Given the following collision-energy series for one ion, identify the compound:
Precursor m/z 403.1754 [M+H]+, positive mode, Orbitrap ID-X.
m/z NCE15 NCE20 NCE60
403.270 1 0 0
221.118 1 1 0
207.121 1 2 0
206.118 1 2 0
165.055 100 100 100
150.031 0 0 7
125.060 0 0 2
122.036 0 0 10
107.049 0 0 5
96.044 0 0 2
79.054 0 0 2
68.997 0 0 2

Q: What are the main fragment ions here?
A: 165.055 C9H9O3+, 122.036 C7H6O2+
Q: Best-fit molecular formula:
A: C22H26O7
Q: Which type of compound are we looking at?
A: Azaphilones
Q: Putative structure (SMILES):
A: CCCC1=CC2=C(CO1)C(=O)C(C)(OC(=O)c1c(C)cc(OC)cc1O)C(O)C2
